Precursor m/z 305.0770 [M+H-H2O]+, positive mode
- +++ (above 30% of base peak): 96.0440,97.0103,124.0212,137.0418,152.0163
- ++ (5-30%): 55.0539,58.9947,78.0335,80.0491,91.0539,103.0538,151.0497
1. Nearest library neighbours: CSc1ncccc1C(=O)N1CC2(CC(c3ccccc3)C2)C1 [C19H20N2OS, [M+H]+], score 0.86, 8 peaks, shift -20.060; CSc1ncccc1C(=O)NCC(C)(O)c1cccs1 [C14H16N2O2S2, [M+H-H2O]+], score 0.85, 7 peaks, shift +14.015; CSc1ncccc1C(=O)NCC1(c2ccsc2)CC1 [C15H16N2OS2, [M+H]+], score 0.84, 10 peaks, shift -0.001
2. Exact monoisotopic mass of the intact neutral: 322.0810
3. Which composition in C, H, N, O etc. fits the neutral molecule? C15H18N2O2S2
4. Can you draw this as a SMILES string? CSc1ncccc1C(=O)NCC(C)(O)Cc1ccsc1
5. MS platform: Orbitrap ID-X
6. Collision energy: NCE 60
